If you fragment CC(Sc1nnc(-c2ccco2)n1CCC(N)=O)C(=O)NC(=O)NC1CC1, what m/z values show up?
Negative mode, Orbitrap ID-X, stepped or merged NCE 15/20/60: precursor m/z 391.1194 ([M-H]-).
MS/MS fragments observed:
57.9752,3; 134.0355,11 = C6H4N3O-; 136.9935,5; 149.0462,6; 164.9995,29; 166.0074,33 = C6H4N3OS-; 192.0229,6 = C8H6N3OS-; 220.0186,9 = C9H6N3O2S-; 237.0452,100 = C9H9N4O2S-; 320.0831,13 = C13H14N5O3S-
